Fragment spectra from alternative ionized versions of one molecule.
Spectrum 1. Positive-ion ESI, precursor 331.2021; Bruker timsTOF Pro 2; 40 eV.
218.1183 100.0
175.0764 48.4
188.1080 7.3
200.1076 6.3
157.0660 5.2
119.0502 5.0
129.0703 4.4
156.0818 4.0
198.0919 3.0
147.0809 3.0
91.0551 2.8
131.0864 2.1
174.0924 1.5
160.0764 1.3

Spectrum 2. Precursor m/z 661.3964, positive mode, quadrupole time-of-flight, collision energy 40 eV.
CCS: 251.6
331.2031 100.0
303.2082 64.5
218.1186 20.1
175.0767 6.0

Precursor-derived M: 330.1948 from 331.2021 as [M+H]+; 330.1946 from 661.3964 as [2M+H]+.
Write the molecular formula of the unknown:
C19H26N2O3
Note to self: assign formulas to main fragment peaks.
from the [2M+H]+ precursor, 331.2031 C19H27N2O3+, 303.2082 C18H27N2O2+, 218.1186 C13H16NO2+, 175.0767 C11H11O2+
Identify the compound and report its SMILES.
CC(C)CC1C(=O)NCCN1C(=O)c1cccc(C2CCOC2)c1
Which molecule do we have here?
3-(2-methylpropyl)-4-[3-(oxolan-3-yl)benzoyl]piperazin-2-one
